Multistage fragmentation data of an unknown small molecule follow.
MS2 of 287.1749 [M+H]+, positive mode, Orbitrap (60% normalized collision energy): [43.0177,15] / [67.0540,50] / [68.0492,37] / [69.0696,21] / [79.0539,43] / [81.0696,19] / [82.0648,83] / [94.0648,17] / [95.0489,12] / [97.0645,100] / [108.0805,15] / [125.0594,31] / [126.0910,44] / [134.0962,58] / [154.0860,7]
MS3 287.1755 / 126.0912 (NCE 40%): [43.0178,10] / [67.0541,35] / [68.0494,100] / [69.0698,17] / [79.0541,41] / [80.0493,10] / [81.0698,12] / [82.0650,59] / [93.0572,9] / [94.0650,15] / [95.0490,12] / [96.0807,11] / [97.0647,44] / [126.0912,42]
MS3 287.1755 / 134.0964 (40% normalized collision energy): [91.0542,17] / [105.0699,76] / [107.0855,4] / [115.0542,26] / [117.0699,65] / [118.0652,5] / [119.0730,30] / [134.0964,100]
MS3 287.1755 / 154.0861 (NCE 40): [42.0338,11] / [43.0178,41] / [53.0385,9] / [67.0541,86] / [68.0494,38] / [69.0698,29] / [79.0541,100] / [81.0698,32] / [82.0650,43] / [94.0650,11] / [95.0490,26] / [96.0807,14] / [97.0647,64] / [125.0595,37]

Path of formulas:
C17H23N2O2+, minus C10H11NO gives C7H12NO+
C17H23N2O2+, minus C8H11NO2 gives C9H12N+
C17H23N2O2+, minus C9H11N gives C8H12NO2+
FORMULA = C17H22N2O2
SMILES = O=C(N1CCc2ccccc2C1)C12CNCC1CCOC2
NAME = rac-2-[(3aR,7aR)-octahydropyrano[3,4-c]pyrrole-3a-carbonyl]-1,2,3,4-tetrahydroisoquinoline
